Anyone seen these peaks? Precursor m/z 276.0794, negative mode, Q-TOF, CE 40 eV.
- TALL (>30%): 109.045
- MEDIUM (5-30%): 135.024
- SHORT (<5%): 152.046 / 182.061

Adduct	[M-H]-
Formula	C13H12FN3O3
Fragments	109.045 C7H6F-
Smiles	O=C(O)Cn1ccc(NC(=O)Cc2cccc(F)c2)n1
